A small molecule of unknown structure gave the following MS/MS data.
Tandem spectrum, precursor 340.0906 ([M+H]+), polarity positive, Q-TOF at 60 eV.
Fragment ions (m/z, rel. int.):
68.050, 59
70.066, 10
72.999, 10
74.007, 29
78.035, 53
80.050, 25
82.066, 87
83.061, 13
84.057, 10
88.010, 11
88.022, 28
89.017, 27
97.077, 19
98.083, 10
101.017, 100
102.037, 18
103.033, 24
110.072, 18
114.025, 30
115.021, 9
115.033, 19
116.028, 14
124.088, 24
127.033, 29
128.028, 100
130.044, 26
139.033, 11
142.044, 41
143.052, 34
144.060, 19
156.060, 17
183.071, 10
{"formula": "C13H17N5O2S2", "smiles": "Cc1nsc(N2CCCN(S(=O)(=O)c3cccnc3)CC2)n1"}
